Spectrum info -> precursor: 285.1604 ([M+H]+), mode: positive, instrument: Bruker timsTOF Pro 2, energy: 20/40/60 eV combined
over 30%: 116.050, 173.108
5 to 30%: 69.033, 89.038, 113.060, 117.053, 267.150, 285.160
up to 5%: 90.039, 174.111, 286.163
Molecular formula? C17H20N2O2. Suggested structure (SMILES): CC1OCCC1C(=O)N(Cc1ccc(C#N)cc1)C1CC1.
